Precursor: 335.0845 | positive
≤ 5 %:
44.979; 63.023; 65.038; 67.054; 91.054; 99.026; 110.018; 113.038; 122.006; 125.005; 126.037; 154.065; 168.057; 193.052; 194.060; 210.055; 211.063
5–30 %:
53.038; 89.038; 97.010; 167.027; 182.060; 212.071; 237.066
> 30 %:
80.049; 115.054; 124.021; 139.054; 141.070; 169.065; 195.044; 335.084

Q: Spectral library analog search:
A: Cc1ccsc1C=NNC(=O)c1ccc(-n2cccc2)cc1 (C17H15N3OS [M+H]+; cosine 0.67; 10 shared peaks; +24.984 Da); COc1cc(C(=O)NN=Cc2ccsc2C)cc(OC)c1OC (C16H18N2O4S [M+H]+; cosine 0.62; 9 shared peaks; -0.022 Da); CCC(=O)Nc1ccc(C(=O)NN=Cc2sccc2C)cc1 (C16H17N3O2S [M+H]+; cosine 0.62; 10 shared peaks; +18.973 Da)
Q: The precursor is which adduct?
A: [M+H]+
Q: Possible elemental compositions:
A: C19H14N2O2S (-1.1 ppm), C9H19ClN2O9 (-2.0 ppm), C10H22O8S2 (+4.8 ppm); 50 CHNOPSFCl formulas within 5 ppm
Q: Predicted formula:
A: C19H14N2O2S
Q: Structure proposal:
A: Cc1ccsc1C=NNC(=O)c1cc2c(ccc3ccccc32)o1
Q: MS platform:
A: Orbitrap ID-X, MSn scans merged into one pseudo-MS2
Q: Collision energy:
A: merged NCE 20/30/40/60
